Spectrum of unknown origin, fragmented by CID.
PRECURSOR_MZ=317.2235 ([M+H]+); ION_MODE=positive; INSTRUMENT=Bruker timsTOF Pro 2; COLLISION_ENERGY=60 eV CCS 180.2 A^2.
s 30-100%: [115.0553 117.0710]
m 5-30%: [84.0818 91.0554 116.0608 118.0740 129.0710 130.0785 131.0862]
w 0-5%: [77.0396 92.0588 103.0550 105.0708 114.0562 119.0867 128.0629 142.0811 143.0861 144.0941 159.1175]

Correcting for [M+H]+, the parent compound comes out at 317.2235 - 1.0073 = 316.2162 Da.
Q: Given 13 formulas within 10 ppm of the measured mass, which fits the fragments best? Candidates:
C16H29FN2O3 0.0 ppm, 21%
C19H28N2O2 +3.6 ppm, 96%
C14H26F2N6 -7.8 ppm, 22%
C12H25FN8O +8.5 ppm, 27%
C24H28 -9.1 ppm, 88%
C19H28N2O2 explains m/z 84.0818 as C5H10N+, a fragment for which C24H28 has no subformula.
Preferred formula C19H28N2O2 -- +3.6 ppm, RDBE 7, strongest fragment support.
Peak-by-peak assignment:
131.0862 C10H11+, loss of C9H18N2O2
129.0710 C10H9+, loss of C9H20N2O2
117.0710 C9H9+, loss of C10H20N2O2
115.0553 C9H7+, loss of C10H22N2O2
91.0554 C7H7+, loss of C12H22N2O2; benzyl/tropylium
Annotated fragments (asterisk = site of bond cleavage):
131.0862 *c1ccccc1C(*)C(C)C
129.0710 *c1ccccc1C(*)C(C)C
117.0710 *C1CC(*)c2ccccc21
115.0553 *C1CC(*)c2ccccc21
So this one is rac-4-methoxy-N-[(1R,3R)-3-(propan-2-yl)-2,3-dihydro-1H-inden-1-yl]piperidine-1-carboxamide, C19H28N2O2, with SMILES COC1CCN(C(=O)NC2CC(C(C)C)c3ccccc32)CC1.
